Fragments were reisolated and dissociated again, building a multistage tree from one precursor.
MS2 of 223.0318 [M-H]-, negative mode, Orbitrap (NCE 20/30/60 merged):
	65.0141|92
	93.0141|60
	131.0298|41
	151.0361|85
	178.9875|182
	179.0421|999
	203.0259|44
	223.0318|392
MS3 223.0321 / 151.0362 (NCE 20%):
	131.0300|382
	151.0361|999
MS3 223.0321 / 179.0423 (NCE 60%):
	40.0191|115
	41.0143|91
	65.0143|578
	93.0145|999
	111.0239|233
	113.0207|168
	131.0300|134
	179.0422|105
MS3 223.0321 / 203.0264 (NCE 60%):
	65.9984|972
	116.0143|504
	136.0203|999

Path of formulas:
C10H5F2N2O2-, minus CO2 gives C9H5F2N2-
C10H5F2N2O2-, minus FH gives C10H4FN2O2-
{"formula": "C10H6F2N2O2", "smiles": "O=C(O)c1cn[nH]c1-c1c(F)cccc1F"}
